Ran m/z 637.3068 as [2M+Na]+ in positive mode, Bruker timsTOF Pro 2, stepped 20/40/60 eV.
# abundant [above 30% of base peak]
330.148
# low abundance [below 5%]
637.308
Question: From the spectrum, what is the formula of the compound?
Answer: C17H22FNO3
Question: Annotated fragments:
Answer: 330.148 C17H22FNNaO3+
